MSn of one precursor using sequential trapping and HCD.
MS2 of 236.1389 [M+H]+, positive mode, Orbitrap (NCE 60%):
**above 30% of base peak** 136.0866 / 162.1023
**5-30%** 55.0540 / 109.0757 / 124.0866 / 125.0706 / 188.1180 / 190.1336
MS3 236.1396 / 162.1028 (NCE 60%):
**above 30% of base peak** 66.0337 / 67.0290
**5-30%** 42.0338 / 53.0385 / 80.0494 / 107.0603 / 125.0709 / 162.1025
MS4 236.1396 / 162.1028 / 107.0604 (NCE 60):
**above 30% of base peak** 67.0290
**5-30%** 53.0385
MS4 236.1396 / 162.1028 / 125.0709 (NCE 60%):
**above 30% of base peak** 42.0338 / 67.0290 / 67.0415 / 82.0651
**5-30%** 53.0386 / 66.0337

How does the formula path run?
C12H18N3O2+, minus C3H6O2 gives C9H12N3+, minus C3H5N gives C6H7N2+
Q: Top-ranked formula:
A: C12H17N3O2
Q: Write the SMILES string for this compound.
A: C1(C(=O)O)CCN(c2nc(C)cc(C)n2)CC1
